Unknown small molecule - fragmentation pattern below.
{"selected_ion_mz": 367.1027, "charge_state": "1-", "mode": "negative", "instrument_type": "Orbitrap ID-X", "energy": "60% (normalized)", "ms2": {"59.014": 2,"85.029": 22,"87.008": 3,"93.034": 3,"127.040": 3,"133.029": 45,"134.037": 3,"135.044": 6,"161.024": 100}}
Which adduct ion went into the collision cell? [M-H]-. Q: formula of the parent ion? C17H19O9-. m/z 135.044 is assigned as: C8H7O2-. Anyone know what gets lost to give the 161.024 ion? C8H14O6. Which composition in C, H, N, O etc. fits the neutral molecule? C17H20O9. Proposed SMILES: COC(=O)C1(O)CC(O)C(O)C(OC(=O)C=Cc2ccc(O)c(O)c2)C1. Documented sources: Sinoadina racemosa, Chimarrhis turbinata, among others.
